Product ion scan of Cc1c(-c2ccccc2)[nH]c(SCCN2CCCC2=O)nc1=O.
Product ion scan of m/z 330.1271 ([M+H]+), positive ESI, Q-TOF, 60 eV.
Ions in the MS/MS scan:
strong (>30%): 112.077 [C6H10NO+]
medium (5-30%): 84.081 [C5H10N+] 69.034 [C4H5O+]
weak (<5%): 82.066 [C5H8N+]
CCS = 174.9
